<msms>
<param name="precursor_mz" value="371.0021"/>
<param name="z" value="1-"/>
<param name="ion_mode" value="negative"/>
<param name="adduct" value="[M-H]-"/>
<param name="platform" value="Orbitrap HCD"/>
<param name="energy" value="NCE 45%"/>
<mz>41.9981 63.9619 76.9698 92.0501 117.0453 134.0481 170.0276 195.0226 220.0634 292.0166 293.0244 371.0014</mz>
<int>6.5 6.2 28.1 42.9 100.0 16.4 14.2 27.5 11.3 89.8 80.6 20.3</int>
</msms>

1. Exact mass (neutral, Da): 372.0102
2. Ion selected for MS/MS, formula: C15H13Cl2N2O3S-
3. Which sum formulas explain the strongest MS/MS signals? 293.0244 C14H11Cl2N2O-, 292.0166 C14H10Cl2N2O-, 195.0226 C8H7N2O2S-, 170.0276 C7H8NO2S-, 134.0481 C7H6N2O-, 117.0453 C7H5N2-, 92.0501 C6H6N-, 76.9698 CHO2S-
4. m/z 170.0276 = C7H8NO2S-
5. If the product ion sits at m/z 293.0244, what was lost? CH2O2S
6. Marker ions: 41.9981 = cyanate
7. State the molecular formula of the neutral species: C15H14Cl2N2O3S
8. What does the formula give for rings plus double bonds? 9
9. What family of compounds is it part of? Benzoic acids and derivatives
10. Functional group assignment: amide; aniline nitrogen; sulfonamide; benzene ring; aryl chloride
11. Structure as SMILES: CS(=O)(=O)Nc1ccc(C(=O)NCc2ccc(Cl)cc2Cl)cc1
